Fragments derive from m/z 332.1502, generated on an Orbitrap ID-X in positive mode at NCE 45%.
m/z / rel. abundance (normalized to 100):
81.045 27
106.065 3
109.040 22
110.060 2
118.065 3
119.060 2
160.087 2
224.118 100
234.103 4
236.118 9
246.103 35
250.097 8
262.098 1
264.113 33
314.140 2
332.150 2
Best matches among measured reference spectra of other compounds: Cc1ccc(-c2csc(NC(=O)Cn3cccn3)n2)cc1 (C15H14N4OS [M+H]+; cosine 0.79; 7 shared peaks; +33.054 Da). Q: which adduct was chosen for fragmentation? [M+H]+. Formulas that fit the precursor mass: C13H24F3NO3S (+0.1 ppm), C19H17N5O (-1.2 ppm), C10H25N3O7S (+4.8 ppm); 22 CHNOPSFCl formulas within 5 ppm. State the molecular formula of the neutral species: C19H17N5O. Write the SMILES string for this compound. Cc1cccn2cc(-c3ccccc3NC(=O)Cn3cccn3)nc12.
